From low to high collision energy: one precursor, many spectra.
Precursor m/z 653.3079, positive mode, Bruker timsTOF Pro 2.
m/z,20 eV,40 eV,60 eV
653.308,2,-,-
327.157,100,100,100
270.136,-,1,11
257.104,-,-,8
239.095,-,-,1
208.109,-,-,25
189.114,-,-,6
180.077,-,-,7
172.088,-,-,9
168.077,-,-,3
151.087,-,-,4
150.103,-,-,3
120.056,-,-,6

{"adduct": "[2M+H]+", "formula": "C16H18N6O2", "smiles": "c1cnc(C#N)cc1NC1CCN(c2cc(=O)n(C)c(=O)n2C)C1"}
